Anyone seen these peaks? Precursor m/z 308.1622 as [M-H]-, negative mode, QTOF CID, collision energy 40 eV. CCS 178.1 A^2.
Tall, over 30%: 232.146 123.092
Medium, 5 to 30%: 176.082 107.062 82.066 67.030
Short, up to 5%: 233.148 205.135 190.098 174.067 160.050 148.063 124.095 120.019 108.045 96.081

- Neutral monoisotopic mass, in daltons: 309.1689
- PRECURSOR_FORMULA: C15H22N3O4-
- Annotate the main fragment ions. 232.146 C13H18N3O-, 176.082 C9H10N3O-, 123.092 C7H11N2-, 107.062 C6H7N2-, 67.030 C3H3N2-
- Assign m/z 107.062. C6H7N2-
- The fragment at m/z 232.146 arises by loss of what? C2H4O3
- Proposed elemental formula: C15H23N3O4
- Rings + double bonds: 6
- Please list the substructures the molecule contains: carboxylic acid; amide; methoxy; pyrrolidine; pyrazole
- SMILES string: COC1CC(CC(=O)O)N(C(=O)c2cnn(C(C)(C)C)c2)C1
- Best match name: 2-[1-(1-tert-butyl-1H-pyrazole-4-carbonyl)-4-methoxypyrrolidin-2-yl]acetic acid
